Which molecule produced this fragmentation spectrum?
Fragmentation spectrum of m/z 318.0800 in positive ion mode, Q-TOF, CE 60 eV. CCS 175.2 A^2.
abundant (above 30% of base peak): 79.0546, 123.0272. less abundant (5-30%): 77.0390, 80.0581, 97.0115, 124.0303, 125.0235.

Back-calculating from [M+H]+, 318.0800 - 1.0073 yields a neutral mass of 317.0727 Da.
Considering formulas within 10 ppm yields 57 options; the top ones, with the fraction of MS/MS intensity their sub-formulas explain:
C9H15N7O2S2 -0.4 ppm, 98%
C16H15NO4S +1.7 ppm, 98%
C9H12F5N5S -2.0 ppm, 98%
C11H10F3N5O3 -2.7 ppm, 98%
C11H16ClN5O2S +4.4 ppm, 98%
No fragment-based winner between C16H15NO4S and C9H15N7O2S2; C16H15NO4S is assigned (+1.7 ppm, RDBE 10).
Fragment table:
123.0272 C7H7S+, loss of C9H9NO4
97.0115 C5H5S+, loss of C11H11NO4
79.0546 C6H7+, loss of C10H9NO4S
77.0390 C6H5+, loss of C10H11NO4S; phenyl
Bond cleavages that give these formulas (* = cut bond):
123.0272 *c1sccc1C1CC1
On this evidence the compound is 4-(3-cyclopropylthiophene-2-amido)-2-methoxybenzoic acid (C16H15NO4S), SMILES N(C(=O)c1sccc1C1CC1)c1ccc(C(=O)O)c(OC)c1.
